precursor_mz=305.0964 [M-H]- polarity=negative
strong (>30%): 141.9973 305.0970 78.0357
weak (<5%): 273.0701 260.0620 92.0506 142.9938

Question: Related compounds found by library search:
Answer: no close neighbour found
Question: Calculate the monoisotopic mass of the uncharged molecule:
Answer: 306.1038
Question: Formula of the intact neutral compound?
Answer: C15H18N2O3S
Question: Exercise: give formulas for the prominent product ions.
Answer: 141.9973 C5H4NO2S-; 78.0357 C5H4N-
Question: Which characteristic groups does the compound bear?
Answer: methoxy; sulfonamide; benzene ring; pyridine
Question: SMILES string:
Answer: COCC(C)(NS(=O)(=O)c1cccnc1)c1ccccc1
Question: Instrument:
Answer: Bruker timsTOF Pro 2
Question: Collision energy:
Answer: stepped 20/40/60 eV
Question: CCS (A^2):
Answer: 168.7
